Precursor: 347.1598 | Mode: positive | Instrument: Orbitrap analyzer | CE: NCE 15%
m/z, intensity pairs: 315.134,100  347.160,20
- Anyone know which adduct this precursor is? [M+H]+
- Identify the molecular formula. C18H22N2O5
- Putative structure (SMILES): C1CN(C(=O)OC)CCC1CNC(=O)c1cc2cccc(OC)c2o1
